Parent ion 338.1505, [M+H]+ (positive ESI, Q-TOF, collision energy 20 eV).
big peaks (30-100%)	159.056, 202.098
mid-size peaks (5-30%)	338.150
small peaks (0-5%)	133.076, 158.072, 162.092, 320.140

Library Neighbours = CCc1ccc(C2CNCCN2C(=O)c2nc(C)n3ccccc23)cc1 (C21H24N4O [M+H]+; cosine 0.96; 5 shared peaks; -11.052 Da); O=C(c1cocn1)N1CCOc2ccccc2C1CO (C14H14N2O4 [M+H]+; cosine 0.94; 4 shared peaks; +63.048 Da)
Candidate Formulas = C19H19N3O3 (+1.7 ppm), C9H20FN9O2S (-3.7 ppm), C14H25FNO5P (-6.6 ppm); 48 CHNOPSFCl formulas within 10 ppm
Formula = C19H19N3O3
Smiles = Cn1nc(C(=O)N2CCOc3ccccc3C2CO)c2ccccc21
